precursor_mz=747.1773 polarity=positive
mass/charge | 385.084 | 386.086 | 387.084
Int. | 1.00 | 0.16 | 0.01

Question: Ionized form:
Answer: [2M+Na]+
Question: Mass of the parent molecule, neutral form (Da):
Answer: 362.0936
Question: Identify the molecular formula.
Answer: C17H18N2O5S
Question: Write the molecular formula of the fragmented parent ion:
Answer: C34H36N4NaO10S2+
Question: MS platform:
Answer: Bruker timsTOF Pro 2
Question: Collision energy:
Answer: 20 eV
Question: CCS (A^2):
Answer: 256.9
